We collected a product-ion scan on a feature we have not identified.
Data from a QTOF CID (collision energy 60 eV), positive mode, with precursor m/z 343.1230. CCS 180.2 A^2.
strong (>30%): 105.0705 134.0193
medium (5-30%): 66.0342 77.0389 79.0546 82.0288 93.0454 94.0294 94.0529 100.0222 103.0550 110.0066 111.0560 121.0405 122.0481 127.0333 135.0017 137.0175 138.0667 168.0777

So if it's [M+H]+, the molecule itself is 343.1230 - 1.0073 = 342.1157 Da.
There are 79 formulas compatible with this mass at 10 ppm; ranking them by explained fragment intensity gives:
C14H19FN4O3S -1.4 ppm, 100%
C17H18N4O2S +2.0 ppm, 100%
C15H23N2O3PS -2.9 ppm, 94%
C16H23ClN2O2S -3.4 ppm, 94%
Parsimony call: C17H18N4O2S (+2.0 ppm, RDBE 11) beats C14H19FN4O3S, which covers the fragments equally but needs more heteroatom kinds.
With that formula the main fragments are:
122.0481 C6H6N2O+, loss of C11H13N2OS
121.0405 C6H5N2O+, loss of C11H14N2OS
111.0560 C5H7N2O+, loss of C12H12N2OS
105.0705 C8H9+, loss of C9H10N4O2S
93.0454 C5H5N2+, loss of C12H14N2O2S
79.0546 C6H7+, loss of C11H12N4O2S
77.0389 C6H5+, loss of C11H14N4O2S; phenyl
Product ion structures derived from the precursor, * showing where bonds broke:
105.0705 *Cc1cccc(C)c1
79.0546 *c1cccc(*)c1
77.0389 *c1cccc(*)c1
Assigned: 6-amino-1,3-dimethyl-5-{2-[(3-methylphenyl)methyl]-1,3-thiazol-4-yl}-1,2,3,4-tetrahydropyrimidine-2,4-dione / C17H18N4O2S / Cc1cccc(Cc2nc(-c3c(N)n(C)c(=O)n(C)c3=O)cs2)c1
